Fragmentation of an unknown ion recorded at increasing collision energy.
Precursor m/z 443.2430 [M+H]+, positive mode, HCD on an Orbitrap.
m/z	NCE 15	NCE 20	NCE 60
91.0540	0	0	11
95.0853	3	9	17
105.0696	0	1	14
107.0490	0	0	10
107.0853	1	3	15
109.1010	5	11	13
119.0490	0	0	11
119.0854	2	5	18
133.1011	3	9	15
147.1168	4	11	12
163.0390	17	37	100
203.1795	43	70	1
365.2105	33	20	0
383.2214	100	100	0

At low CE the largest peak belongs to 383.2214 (C24H31O4+); by high CE, 163.0390 (C9H7O3+) is largest.
Empirical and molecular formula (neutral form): C26H34O6. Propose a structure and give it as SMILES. CC(=O)OC1CCC2(C)C(COc3ccc4ccc(=O)oc4c3)C(C)(O)CCC2C1(C)C. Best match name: 3-O-Acetylepisamarcandin. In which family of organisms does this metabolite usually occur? Apiaceae.
